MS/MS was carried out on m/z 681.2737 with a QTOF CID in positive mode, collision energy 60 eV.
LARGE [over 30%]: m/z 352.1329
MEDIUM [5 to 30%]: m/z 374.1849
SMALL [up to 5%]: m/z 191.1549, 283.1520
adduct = [2M+Na]+
formula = C19H20FNO3
smiles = OC1CCCN(C(=O)c2ccc(-c3ccc(OC)cc3)cc2F)C1
